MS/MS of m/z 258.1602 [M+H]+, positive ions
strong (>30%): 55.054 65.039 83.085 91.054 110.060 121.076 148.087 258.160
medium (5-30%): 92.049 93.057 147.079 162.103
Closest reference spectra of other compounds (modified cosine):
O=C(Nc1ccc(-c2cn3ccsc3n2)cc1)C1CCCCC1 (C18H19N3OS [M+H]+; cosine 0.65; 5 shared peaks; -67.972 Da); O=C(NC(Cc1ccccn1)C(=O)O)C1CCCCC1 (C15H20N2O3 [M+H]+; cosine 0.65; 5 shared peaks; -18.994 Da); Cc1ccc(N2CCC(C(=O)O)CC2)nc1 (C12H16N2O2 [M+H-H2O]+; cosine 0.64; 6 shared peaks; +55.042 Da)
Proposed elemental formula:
C15H19N3O
Structural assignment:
Cc1cccn2c(NC(=O)C(C)C3CCC3)cnc12
Instrument:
Orbitrap ID-X, MSn scans merged into one pseudo-MS2
Collision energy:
NCE 20/30/40/45/60 merged
